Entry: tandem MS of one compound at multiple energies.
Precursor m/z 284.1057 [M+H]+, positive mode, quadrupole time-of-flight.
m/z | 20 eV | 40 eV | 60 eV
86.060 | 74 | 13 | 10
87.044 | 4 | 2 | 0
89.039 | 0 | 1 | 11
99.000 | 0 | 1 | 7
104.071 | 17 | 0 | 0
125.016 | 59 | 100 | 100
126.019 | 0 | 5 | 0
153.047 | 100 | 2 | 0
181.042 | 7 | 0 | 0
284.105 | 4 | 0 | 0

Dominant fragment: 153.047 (C9H10Cl+) at low energy, 125.016 (C7H6Cl+) at high energy.
Which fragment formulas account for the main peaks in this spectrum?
153.047 C9H10Cl+, 125.016 C7H6Cl+, 104.071 C4H10NO2+, 89.039 C7H5+, 86.060 C4H8NO+
Identify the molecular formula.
C14H18ClNO3
Give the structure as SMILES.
C(C)(Cc1cccc(Cl)c1)C(=O)NCCCC(=O)O
